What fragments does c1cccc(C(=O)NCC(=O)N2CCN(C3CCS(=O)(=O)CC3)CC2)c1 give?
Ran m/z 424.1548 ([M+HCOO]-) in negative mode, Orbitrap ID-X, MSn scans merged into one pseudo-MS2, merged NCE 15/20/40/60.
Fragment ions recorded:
- Strong (> 30 %): 378.1495 [C18H24N3O4S-] 160.0403 [C9H6NO2-] 63.9622 [O2S-] 116.0506 [C8H6N-] 44.9976
- Medium (5–30 %): 64.9701 [HO2S-] 177.0666 [C9H9N2O2-] 309.0913 [C14H17N2O4S-] 203.0823 [C11H11N2O2-] 245.1290 [C14H17N2O2-]
- Weak (≤ 5 %): 41.9983 [CNO-] 217.1011 [C9H17N2O2S-] 132.0454 [C8H6NO-] 120.0453 [C7H6NO-] 246.1246 [C13H16N3O2-]
